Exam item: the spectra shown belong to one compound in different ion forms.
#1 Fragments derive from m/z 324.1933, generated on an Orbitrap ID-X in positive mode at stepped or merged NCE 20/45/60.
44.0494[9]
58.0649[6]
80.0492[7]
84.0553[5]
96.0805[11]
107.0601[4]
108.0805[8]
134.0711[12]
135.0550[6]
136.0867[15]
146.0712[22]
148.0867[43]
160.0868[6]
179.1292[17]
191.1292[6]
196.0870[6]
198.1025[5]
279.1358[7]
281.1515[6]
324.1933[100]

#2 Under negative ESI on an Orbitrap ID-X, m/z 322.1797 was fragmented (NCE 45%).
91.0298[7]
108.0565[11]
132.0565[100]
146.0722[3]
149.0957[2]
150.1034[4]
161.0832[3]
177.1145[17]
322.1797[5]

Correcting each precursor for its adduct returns 323.1860 from 324.1933 as [M+H]+; 323.1870 from 322.1797 as [M-H]-.
- What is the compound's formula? C17H21N7
- Which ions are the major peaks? from the [M-H]- precursor, 177.1145 C9H13N4-, 150.1034 C8H12N3-, 132.0565 C7H6N3-, 108.0565 C5H6N3-, 91.0298 C5H3N2-
- SMILES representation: Cc1nc(C2CN(C)CC23CN(c2ccc(C#N)c(C)n2)C3)n[nH]1
